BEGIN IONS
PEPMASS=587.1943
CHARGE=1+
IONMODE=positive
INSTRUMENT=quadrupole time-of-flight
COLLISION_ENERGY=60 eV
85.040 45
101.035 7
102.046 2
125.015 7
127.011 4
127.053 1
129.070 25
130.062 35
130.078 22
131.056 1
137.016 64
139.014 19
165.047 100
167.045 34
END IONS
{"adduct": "[2M+H]+", "formula": "C14H16ClN3O2", "fragments": "165.047 C10H10Cl+; 137.016 C8H6Cl+; 85.040 C3H5N2O+", "diagnostic_ions": "125.015 = chlorobenzyl", "smiles": "O=C1NCC(C(=O)NC2(c3ccc(Cl)cc3)CCC2)N1"}
